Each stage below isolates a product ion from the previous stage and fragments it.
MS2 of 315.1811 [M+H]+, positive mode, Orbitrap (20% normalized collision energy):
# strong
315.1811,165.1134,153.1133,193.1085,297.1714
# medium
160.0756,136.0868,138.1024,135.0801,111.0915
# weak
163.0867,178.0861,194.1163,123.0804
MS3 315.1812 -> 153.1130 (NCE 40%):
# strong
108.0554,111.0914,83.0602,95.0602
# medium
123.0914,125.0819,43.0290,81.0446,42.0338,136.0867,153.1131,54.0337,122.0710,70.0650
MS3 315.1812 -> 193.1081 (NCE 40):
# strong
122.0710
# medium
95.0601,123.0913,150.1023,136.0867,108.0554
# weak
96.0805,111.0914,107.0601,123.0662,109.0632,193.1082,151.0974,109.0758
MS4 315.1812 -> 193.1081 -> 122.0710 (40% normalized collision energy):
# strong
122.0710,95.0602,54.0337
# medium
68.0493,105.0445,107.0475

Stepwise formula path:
C17H23N4O2+ -(C10H10O2)-> C7H13N4+
C17H23N4O2+ -(C8H10O)-> C9H13N4O+ -(C3H5NO)-> C6H8N3+
Q: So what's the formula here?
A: C17H22N4O2
Q: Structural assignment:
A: CCn1ncc(C=NNC(=O)COc2cc(C)cc(C)c2)c1C
